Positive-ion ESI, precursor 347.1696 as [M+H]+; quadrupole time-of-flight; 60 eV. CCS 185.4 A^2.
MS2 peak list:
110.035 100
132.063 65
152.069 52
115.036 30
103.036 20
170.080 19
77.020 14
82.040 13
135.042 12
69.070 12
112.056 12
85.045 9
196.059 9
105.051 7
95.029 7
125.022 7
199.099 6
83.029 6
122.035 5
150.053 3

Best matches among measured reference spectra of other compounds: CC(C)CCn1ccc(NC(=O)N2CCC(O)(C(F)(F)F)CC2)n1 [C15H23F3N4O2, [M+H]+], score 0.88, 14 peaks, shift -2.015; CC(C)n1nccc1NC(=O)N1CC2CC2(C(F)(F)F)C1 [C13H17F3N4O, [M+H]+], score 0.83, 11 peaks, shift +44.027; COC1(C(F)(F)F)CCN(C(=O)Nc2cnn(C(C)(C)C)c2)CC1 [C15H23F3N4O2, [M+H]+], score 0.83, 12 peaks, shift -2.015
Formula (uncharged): C15H21F3N4O2
Molecular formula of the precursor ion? C15H22F3N4O2+
Main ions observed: 152.069 C6H9F3N+, 132.063 C6H8F2N+, 115.036 C6H5F2+, 110.035 C4H4N3O+, 103.036 C5H5F2+
What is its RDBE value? 6
Predicted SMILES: FC(F)(F)C1(O)CCN(C(=O)Nc2cnn(C(C)C3CC3)c2)CC1
